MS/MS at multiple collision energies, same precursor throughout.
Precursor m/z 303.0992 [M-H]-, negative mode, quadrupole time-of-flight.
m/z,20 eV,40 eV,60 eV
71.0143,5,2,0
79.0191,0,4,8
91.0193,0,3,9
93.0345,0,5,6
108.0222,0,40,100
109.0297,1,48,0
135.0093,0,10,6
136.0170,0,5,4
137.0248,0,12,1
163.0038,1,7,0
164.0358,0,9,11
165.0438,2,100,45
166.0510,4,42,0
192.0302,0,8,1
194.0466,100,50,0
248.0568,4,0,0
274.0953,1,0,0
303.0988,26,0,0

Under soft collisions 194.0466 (C9H8NO4-) leads; under hard collisions 108.0222 (C6H4O2-) leads.
Formula: C15H16N2O5
Smiles: CCc1nocc1CN(C)C(=O)c1cc2c(cc1O)OCO2
